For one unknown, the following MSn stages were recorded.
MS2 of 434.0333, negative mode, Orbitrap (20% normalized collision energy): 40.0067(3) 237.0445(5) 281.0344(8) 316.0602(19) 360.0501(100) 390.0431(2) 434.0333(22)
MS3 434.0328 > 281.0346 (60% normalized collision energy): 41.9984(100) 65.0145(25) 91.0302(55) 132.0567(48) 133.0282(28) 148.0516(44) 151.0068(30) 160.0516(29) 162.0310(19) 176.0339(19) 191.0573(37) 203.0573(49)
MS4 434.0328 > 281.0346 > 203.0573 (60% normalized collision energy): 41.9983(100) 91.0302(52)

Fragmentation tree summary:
C17H13ClN5O5S- -(C7H4ClNO)-> C10H9N4O4S- -(CH2O2S)-> C9H7N4O2-
Determine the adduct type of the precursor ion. [M-H]-. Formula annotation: C17H14ClN5O5S. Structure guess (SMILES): O=C(O)CCc1nc2c(=O)[nH]c(SCC(=O)Nc3cccc(Cl)c3)nc2[nH]c1=O.
